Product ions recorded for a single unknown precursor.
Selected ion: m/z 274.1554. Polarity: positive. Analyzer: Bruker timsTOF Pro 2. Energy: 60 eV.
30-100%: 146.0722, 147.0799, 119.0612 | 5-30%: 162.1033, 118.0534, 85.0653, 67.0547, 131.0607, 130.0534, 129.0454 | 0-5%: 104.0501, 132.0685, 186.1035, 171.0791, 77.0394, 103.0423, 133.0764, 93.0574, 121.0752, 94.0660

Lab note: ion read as [M+H]+, so M = 274.1554 - 1.0073 = 273.1481 Da.
Entry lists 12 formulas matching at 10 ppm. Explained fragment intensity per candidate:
C8H19N9S -1.1 ppm, 47%
C15H19N3O2 +1.5 ppm, 96%
C12H20FN3O3 -2.7 ppm, 9%
C8H16FN9O +7.1 ppm, 64%
Highest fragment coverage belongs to C15H19N3O2, which deviates by +1.5 ppm and has RDBE 8.
MS2 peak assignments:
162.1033 C9H12N3+, loss of C6H8O2
146.0722 C8H8N3+, loss of C7H12O2
119.0612 C7H7N2+, loss of C8H13NO2
118.0534 C7H6N2+, loss of C8H14NO2
85.0653 C5H9O+, loss of C10H11N3O
Correct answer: CC1CCC(C(=O)N(C)c2nc3ccccc3n2C)O1 with formula C15H19N3O2
